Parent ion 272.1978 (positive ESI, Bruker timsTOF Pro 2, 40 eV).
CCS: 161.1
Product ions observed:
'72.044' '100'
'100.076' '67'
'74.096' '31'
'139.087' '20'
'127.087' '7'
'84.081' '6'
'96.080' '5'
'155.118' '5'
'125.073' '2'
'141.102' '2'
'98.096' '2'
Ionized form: [M+H]+. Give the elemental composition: C13H25N3O3. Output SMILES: CCN(CC)C(=O)NC1CCN(C(=O)COC)CC1.
